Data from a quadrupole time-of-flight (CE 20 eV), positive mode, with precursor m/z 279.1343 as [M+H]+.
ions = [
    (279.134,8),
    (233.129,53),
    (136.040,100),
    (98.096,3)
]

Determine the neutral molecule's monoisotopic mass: 278.1267. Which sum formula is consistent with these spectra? C14H18N2O4. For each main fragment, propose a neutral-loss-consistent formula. 233.129 C13H17N2O2+; 136.040 C7H6NO2+. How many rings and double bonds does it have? 7. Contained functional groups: carboxylic acid; amide; methoxy; pyridine. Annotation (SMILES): COc1ncccc1C(=O)NC1(C(=O)O)CCCCC1.
